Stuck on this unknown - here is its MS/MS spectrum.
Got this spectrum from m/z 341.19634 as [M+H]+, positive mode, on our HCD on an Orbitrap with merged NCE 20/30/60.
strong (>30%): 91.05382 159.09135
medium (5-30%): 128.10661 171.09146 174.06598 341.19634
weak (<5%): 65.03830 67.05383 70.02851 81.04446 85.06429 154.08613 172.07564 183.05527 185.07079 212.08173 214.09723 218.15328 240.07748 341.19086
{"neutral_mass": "340.1899", "precursor_ion": "C19H25N4O2+", "fragments": "174.06598 C9H8N3O+, 171.09146 C11H11N2+, 159.09135 C10H11N2+, 128.10661 C7H14NO+, 91.05382 C7H7+", "diagnostic_ions": "91.05382 = benzyl/tropylium", "formula": "C19H24N4O2", "rdbe": "10", "groups": "urea; benzene ring; pyrazole", "smiles": "O=C(NCc1cnn(Cc2ccccc2)c1)N1CCOCC2(CC2)C1"}
